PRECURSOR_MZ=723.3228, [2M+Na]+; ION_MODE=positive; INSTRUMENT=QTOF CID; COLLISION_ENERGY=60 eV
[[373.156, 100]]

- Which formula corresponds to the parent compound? C18H26N2O3S
- Give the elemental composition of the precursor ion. C36H52N4NaO6S2+
